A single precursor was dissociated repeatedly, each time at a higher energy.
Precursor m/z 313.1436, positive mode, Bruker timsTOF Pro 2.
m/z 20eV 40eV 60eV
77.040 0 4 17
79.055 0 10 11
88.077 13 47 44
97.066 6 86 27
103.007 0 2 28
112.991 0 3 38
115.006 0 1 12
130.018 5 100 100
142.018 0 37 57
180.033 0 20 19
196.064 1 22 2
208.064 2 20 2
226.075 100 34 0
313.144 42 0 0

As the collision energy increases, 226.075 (C10H13ClN3O+) gives way to 130.018 (C4H5ClN3+) as the dominant ion.
1. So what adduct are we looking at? [M+H]+
2. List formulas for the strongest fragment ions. 226.075 C10H13ClN3O+, 208.064 C10H11ClN3+, 196.064 C9H11ClN3+, 180.033 C8H7ClN3+, 142.018 C5H5ClN3+, 130.018 C4H5ClN3+, 115.006 C4H4ClN2+, 112.991 C4H2ClN2+
3. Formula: C14H21ClN4O2
4. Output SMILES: Clc1cnc(NCC2(N3CCOCC3)CCOCC2)nc1
